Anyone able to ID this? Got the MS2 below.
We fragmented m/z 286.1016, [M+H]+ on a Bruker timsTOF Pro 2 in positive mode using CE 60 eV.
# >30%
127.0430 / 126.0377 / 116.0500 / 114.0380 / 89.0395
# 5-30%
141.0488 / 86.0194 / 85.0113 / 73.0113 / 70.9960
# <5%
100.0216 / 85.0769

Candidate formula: C15H15N3OS. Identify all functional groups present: amide, nitrile, benzene ring, thiazole. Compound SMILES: C(#N)c1ccc(CC(=O)NCc2sc(C)nc2C)cc1.
